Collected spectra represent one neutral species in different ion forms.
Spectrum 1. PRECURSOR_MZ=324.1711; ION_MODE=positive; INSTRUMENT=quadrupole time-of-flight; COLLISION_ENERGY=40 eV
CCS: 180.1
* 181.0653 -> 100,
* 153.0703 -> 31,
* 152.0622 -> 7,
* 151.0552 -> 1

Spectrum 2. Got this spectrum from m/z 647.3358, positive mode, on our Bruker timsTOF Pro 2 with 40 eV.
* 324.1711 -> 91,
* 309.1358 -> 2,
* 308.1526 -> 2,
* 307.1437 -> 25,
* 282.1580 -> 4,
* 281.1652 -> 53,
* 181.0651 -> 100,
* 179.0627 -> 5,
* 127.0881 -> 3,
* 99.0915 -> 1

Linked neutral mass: 323.1638 from 324.1711 as [M+H]+, 323.1643 from 647.3358 as [2M+H]+
Q: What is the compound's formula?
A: C19H21N3O2
Q: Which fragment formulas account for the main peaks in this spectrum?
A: from the [2M+H]+ precursor, 324.1711 C19H22N3O2+; 307.1437 C19H19N2O2+; 281.1652 C18H21N2O+; 181.0651 C13H9O+
Q: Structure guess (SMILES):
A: NC(=O)N1CCCN(C(=O)c2ccc(-c3ccccc3)cc2)CC1
